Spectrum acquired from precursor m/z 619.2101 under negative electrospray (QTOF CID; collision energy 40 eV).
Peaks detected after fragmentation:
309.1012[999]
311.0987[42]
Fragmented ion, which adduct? [2M-H]-
Neutral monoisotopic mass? 310.1084
Molecular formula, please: C15H19ClN2O3
Exercise: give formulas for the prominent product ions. 309.1012 C15H18ClN2O3-
